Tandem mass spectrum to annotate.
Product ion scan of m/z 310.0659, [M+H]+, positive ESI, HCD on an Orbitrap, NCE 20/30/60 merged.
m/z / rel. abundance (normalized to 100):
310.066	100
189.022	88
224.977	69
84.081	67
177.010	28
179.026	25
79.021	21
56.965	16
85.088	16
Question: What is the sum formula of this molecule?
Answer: C15H16ClNO2S
Question: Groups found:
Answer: sulfonamide; benzene ring; piperidine; aryl chloride
Question: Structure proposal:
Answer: O=S(=O)(c1ccc(Cl)c2ccccc12)N1CCCCC1
